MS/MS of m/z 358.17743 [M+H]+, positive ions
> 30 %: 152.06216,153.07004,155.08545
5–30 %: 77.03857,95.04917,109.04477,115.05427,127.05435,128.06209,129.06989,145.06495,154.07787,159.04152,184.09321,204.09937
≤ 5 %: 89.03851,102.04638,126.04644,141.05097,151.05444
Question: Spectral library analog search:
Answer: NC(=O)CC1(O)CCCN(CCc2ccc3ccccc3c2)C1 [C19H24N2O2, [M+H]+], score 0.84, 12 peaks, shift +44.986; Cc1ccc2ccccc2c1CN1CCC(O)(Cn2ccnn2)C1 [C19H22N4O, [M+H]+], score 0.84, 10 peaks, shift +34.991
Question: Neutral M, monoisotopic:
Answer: 357.1704
Question: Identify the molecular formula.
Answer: C22H22F3N
Question: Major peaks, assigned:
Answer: 159.04152 C8H6F3+; 155.08545 C12H11+; 154.07787 C12H10+; 153.07004 C12H9+; 152.06216 C12H8+; 129.06989 C10H9+; 128.06209 C10H8+; 115.05427 C9H7+
Question: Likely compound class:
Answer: Benzenoids > Naphthalenes
Question: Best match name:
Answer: Cinacalcet
Question: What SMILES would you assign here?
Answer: CC(NCCCc1cccc(C(F)(F)F)c1)c1cccc2ccccc12
Question: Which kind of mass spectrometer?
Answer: Orbitrap ID-X, MSn scans merged into one pseudo-MS2
Question: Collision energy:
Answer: NCE 15/20/40/60 merged
